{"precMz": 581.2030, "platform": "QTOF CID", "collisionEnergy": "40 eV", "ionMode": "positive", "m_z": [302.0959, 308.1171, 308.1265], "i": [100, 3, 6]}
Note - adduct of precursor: [2M+Na]+. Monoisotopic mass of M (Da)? 279.1071. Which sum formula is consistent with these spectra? C15H15F2NO2. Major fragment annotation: 302.0959 C15H15F2NNaO2+.
